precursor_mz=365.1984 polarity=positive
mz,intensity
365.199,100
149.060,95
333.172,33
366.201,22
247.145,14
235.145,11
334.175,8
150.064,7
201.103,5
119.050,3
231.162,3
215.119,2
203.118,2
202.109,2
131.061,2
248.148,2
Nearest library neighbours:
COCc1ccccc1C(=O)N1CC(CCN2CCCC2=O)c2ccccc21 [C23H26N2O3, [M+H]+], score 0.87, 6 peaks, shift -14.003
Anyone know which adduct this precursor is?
[M+H]+
What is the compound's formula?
C21H24N4O2
Peak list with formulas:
333.172 C20H21N4O+, 247.145 C14H19N2O2+, 149.060 C9H9O2+
Hydrogen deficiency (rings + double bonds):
12
Enter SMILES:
COCc1ccccc1C(=O)N1CCN(Cc2nc3ccccc3[nH]2)CC1
Instrument:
Bruker timsTOF Pro 2
Energy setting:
20 eV
CCS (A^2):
183.5
